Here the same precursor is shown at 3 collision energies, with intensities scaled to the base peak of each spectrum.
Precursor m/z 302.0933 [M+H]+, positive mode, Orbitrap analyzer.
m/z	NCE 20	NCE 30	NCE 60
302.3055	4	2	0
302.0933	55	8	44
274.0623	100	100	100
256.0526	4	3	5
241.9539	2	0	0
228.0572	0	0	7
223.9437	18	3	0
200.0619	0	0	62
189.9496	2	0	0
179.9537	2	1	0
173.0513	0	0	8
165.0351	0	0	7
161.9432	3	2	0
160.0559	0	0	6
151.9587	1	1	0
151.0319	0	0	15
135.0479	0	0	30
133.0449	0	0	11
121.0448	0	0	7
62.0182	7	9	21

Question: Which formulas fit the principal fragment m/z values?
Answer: 274.0623 C13H9FN3O3+, 200.0619 C11H7FN3+
Question: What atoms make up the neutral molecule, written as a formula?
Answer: C15H12FN3O3
Question: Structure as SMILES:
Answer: CCOC(=O)c1cn2cc(-c3ccc(F)cc3)[nH]c(=O)c2n1
Question: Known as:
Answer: ethyl 6-(4-fluorophenyl)-8-oxo-7H,8H-imidazo[1,2-a]pyrazine-2-carboxylate
